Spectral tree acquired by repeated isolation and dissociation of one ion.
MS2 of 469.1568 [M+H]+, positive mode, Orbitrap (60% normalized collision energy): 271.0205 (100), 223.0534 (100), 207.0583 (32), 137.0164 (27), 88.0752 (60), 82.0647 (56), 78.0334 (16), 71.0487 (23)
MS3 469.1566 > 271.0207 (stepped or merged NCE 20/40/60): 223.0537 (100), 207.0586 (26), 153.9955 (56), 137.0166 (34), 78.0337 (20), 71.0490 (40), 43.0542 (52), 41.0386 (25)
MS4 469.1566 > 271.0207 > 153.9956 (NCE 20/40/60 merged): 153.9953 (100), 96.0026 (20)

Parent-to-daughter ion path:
C20H29N4O5S2+ -(C10H18N2O2)-> C10H11N2O3S2+ -(C4H7NOS)-> C6H4NO2S+
formula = C20H28N4O5S2
smiles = Cc1sc(-c2noc(C(C)C)n2)cc1S(=O)(=O)N1CCC(C(=O)N2CCOCC2)CC1
